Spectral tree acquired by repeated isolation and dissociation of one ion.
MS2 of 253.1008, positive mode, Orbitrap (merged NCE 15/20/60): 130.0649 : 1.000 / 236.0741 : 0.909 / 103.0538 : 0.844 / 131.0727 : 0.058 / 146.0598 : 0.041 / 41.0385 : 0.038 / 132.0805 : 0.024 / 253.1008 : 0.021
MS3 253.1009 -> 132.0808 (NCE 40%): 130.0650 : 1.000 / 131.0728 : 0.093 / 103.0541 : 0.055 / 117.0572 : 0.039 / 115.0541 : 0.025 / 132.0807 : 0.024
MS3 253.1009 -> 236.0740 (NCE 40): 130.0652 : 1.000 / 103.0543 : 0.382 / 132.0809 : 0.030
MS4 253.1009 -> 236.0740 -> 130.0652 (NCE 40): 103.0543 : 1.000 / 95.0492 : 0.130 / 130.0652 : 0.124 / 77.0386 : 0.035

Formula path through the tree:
C12H17N2O2S+ -(C3H7NO2S)-> C9H10N+
C12H17N2O2S+ -(H3N)-> C12H14NO2S+ -(C3H6O2S)-> C9H8N+
{"adduct": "[M+H]+", "formula": "C12H16N2O2S", "smiles": "c12ccccc1C(N)C(NS(=O)(=O)C1CC1)C2"}
